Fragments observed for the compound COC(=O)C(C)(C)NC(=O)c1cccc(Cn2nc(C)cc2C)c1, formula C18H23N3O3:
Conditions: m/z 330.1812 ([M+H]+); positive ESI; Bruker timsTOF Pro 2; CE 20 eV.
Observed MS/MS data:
low abundance [below 5%]: 298.1554 [C17H20N3O2+]. less abundant [5-30%]: 234.1125 [C13H16NO3+] / 270.1605 [C16H20N3O+]. abundant [above 30% of base peak]: 213.1027 [C13H13N2O+] / 330.1815 [C18H24N3O3+].
CCS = 187.6
